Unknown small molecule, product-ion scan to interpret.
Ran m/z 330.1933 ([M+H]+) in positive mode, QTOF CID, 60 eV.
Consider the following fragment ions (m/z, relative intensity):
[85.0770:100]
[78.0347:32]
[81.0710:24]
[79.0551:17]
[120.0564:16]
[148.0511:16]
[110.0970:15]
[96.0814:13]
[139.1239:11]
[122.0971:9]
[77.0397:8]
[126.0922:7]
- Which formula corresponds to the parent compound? C17H23N5O2
- Common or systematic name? 7-{[3-(pyridin-2-yl)-1,2,4-oxadiazol-5-yl]methyl}-3-oxa-7,10-diazaspiro[5.6]dodecane
- Proposed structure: c1ccc(-c2noc(CN3CCNCCC34CCOCC4)n2)nc1
